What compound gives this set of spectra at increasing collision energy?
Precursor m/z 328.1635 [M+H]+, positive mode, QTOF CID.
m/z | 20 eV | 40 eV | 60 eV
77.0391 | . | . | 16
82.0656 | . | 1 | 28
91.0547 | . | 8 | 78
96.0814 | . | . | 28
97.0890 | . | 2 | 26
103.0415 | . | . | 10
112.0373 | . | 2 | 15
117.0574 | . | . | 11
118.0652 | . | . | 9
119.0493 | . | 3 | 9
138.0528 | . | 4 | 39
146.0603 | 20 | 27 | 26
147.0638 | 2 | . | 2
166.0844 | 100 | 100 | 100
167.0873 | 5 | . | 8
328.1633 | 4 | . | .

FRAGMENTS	166.0844 C7H11F3N+; 146.0603 C9H8NO+; 138.0528 C5H7F3N+; 117.0574 C8H7N+; 112.0373 C3H5F3N+; 97.0890 C6H11N+; 96.0814 C6H10N+; 91.0547 C7H7+
FORMULA	C16H20F3N3O
SMILES	COc1ccc(CNC2CCC(C(F)(F)F)N(C)C2)cc1C#N
NAME	2-methoxy-5-({[1-methyl-6-(trifluoromethyl)piperidin-3-yl]amino}methyl)benzonitrile
